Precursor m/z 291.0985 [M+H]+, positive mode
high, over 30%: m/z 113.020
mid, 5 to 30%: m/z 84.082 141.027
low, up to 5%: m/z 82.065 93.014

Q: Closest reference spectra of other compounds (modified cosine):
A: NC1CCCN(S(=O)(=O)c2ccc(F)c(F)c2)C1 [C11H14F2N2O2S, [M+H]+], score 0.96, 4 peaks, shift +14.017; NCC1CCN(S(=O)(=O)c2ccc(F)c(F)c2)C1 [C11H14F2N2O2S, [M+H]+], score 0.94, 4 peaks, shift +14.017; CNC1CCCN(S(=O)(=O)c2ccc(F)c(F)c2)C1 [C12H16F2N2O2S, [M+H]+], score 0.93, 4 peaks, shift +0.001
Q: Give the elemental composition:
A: C12H16F2N2O2S
Q: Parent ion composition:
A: C12H17F2N2O2S+
Q: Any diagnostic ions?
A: 84.082 = tetrahydropyridinium (piperidine type)
Q: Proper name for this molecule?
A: 1-[1-(3,5-difluorobenzenesulfonyl)piperidin-2-yl]methanamine
Q: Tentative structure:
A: c1c(F)cc(F)cc1S(=O)(=O)N1CCCCC1CN
Q: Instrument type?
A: Bruker timsTOF Pro 2
Q: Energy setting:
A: 60 eV
Q: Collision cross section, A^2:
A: 165.2
